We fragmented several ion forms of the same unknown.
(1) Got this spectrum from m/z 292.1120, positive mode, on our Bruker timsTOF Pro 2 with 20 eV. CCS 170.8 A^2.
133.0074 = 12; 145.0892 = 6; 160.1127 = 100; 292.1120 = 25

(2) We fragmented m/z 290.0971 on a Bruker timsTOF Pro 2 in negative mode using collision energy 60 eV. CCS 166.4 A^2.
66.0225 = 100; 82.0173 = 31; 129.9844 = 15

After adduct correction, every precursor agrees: 291.1047 from 292.1120 as [M+H]+, 291.1044 from 290.0971 as [M-H]-.
Q: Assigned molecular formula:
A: C14H17N3O2S
Q: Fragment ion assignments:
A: from the [M+H]+ precursor, 160.1127 C11H14N+, 145.0892 C10H11N+, 133.0074 C3H5N2O2S+
Q: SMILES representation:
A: Cc1cc(C)c2c(c1)N(S(=O)(=O)c1cn[nH]c1)CCC2
